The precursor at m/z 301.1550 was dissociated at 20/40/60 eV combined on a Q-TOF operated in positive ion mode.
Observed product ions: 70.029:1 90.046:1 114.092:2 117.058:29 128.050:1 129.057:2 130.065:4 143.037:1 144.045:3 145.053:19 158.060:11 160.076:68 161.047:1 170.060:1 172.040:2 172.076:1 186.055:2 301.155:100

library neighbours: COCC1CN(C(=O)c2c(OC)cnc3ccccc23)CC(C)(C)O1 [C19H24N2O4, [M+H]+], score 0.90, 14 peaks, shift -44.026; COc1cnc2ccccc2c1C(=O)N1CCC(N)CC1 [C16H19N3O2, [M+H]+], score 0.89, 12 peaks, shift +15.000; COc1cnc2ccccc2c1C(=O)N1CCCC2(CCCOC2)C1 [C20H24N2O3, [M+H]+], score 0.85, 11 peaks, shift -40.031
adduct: [M+H]+
neutral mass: 300.1474
candidate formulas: C17H20N2O3 (+1.1 ppm), C14H21FN2O4 (-2.7 ppm), C12H21ClN6O (+4.0 ppm), C9H25ClN6OS (-7.3 ppm); 32 CHNOPSFCl formulas within 10 ppm
formula: C17H20N2O3
smiles: C1COCCC(C)N1C(=O)c1c(OC)cnc2ccccc12
